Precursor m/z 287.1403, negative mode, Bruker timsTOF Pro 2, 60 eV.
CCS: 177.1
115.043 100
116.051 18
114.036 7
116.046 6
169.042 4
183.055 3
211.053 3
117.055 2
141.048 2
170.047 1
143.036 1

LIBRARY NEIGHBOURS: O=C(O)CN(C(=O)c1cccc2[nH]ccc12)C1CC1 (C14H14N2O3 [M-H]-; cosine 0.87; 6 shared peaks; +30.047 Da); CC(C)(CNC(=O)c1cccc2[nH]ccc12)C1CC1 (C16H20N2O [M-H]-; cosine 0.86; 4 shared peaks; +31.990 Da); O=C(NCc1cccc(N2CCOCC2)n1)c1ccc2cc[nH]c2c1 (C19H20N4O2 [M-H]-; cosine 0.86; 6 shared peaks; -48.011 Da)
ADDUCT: [M-H]-
CANDIDATE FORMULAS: C16H20N2O3 (+0.6 ppm), C11H21ClN6O (+3.6 ppm), C10H22F2N2O5 (-7.3 ppm); 21 CHNOPSFCl formulas within 10 ppm
FORMULA: C16H20N2O3
SMILES: CCC(C)C(NC(=O)c1ccc2[nH]ccc2c1)C(=O)OC
